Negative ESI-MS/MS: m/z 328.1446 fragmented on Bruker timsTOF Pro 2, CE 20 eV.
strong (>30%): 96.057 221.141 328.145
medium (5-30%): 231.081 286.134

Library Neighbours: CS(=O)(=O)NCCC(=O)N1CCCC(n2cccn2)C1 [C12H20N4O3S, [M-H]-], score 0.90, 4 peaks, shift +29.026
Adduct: [M-H]-
Formula: C13H23N5O3S
Precursor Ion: C13H22N5O3S-
Fragments: 286.134 C11H20N5O2S-, 231.081 C9H15N2O3S-, 221.141 C11H17N4O-, 96.057 C4H6N3-
Groups: amide, sulfonamide, piperidine
Smiles: Cc1nc(C)n(C2CCCN(C(=O)CCNS(C)(=O)=O)C2)n1
